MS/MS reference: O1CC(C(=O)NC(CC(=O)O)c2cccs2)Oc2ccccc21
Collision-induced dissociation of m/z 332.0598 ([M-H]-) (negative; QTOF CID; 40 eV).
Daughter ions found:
109.0296 100 C6H5O2-
135.0449 47 C8H7O2-
108.0455 16
120.0450 7 C7H6NO-
118.0296 7 C7H4NO-
108.0216 5 C6H4O2-
134.0241 5 C7H4NO2-
178.0504 5 C9H8NO3-
148.0403 3 C8H6NO2-
170.0274 3 C7H8NO2S-
92.0502 2
126.0374 2 C6H8NS-
